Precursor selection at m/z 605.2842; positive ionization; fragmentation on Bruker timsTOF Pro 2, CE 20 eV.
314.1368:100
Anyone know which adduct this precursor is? [2M+Na]+
Identify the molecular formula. C16H21NO4
